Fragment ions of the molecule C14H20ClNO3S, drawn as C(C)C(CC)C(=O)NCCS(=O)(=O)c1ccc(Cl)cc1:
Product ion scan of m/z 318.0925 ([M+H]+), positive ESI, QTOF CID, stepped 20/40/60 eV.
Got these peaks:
[71.086, 57] "C5H11+"
[99.081, 16] "C6H11O+"
[111.000, 8] "C6H4Cl+"
[174.963, 6] "C6H4ClO2S+"
[202.993, 2] "C8H8ClO2S+"
[220.020, 100] "C8H11ClNO2S+"
[318.093, 6] "C14H21ClNO3S+"
Collision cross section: 172.3
